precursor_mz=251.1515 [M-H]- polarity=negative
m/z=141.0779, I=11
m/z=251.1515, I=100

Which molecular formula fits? C12H20N4O2
Precursor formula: C12H19N4O2-
The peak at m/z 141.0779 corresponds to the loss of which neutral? C7H10O
What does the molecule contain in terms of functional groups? amide
Structure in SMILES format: O=C(NCCCc1n[nH]c(=O)[nH]1)C1CCCCC1
Which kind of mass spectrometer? Orbitrap ID-X
Which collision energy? NCE 20
